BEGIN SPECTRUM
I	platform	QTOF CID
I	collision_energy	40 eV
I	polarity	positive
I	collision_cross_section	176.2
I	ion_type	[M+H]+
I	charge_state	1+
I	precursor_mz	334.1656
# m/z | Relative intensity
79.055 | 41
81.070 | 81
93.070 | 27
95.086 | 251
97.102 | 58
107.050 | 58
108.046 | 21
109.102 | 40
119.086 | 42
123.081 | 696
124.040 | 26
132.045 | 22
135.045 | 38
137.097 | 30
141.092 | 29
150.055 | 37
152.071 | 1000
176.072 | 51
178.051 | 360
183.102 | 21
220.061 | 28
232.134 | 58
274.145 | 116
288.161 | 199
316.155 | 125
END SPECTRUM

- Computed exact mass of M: 333.1576
- Composition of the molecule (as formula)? C18H23NO5
- Exercise: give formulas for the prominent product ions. 178.051 C9H8NO3+; 152.071 C8H10NO2+; 123.081 C8H11O+
- Rings/DBs: 8
- Resolved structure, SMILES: O=C(O)CC1(CC(=O)Nc2cccc3c2OCCO3)CCCCC1
